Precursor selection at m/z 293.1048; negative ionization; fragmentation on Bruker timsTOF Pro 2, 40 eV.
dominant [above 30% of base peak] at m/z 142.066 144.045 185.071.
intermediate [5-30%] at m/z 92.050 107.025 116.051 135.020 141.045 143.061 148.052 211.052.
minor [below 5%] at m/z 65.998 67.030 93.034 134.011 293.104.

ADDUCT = [M-H]-
FORMULA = C16H14N4O2
GROUPS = amide, benzene ring, pyridine, pyrazole
SMILES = O=C(Cn1cccn1)Nc1ccnc(Oc2ccccc2)c1
